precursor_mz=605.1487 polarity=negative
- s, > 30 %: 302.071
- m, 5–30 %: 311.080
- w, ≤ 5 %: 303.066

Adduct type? [2M-H]-. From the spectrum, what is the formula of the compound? C12H17NO6S. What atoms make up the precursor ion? C24H33N2O12S2-. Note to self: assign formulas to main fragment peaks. 302.071 C12H16NO6S-. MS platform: Bruker timsTOF Pro 2. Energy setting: 20 eV. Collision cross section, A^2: 231.3.
